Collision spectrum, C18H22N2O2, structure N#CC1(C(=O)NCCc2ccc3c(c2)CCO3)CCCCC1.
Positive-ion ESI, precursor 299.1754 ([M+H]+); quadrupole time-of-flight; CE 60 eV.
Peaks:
65.039 (3, C5H5+), 77.039 (28, C6H5+), 79.054 (13, C6H7+), 91.054 (100, C7H7+), 93.070 (5, C7H9+), 103.054 (17, C8H7+), 104.062 (14, C8H8+), 107.049 (40, C7H7O+), 115.054 (9, C9H7+), 117.070 (20, C9H9+), 119.086 (25, C9H11+), 127.054 (31, C10H7+), 128.062 (66, C10H8+), 131.050 (14, C9H7O+), 132.057 (29, C9H8O+), 147.081 (36, C10H11O+)
CCS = 172.6
